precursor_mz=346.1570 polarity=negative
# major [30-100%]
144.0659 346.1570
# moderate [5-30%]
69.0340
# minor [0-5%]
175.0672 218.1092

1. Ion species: [M-H]-
2. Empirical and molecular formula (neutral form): C18H22FN3O3
3. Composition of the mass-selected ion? C18H21FN3O3-
4. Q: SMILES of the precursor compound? Cc1c(C(C)NC(=O)C2(O)CCOCC2)cnn1-c1ccc(F)cc1
5. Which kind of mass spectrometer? Orbitrap ID-X
6. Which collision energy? 20% (normalized)
